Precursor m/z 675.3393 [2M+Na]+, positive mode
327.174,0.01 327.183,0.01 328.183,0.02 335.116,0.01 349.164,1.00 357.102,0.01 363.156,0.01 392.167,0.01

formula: C18H22N4O2
precursor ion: C36H44N8NaO4+
instrument: Bruker timsTOF Pro 2
collision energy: 20 eV
ccs: 257.5
